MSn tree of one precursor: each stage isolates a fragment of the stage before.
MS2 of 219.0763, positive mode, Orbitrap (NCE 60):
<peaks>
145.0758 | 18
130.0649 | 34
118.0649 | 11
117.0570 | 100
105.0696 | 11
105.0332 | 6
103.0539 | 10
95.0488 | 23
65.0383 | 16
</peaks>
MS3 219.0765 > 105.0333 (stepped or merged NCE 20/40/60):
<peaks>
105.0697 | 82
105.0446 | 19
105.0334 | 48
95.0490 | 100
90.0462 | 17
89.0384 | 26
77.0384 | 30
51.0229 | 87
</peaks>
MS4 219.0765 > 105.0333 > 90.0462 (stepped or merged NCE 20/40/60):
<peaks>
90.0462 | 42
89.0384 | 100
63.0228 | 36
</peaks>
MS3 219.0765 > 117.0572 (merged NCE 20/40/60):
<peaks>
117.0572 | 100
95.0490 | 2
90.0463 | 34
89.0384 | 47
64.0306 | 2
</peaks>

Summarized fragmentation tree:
C11H11N2O3+ -(C4H6N2O2)-> C7H5O+
1. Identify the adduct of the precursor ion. [M+H]+
2. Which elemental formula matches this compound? C11H10N2O3
3. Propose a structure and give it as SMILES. Cc1c[nH]c(=O)n1-c1ccc(C(=O)O)cc1
